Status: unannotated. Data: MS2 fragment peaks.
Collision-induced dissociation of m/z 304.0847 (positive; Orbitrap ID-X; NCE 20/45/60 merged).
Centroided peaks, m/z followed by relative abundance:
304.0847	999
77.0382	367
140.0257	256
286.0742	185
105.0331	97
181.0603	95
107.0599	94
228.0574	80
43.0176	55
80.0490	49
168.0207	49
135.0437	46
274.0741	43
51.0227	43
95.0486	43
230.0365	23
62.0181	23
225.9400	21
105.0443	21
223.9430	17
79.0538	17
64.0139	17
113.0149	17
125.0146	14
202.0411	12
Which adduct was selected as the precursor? [M+H]+. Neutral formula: C15H14ClN3O2. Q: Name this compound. N-(2-chloro-4-methylphenyl)-5H,7H,8H-pyrano[4,3-c]pyridazine-3-carboxamide. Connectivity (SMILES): Cc1ccc(NC(=O)c2cc3c(nn2)CCOC3)c(Cl)c1.
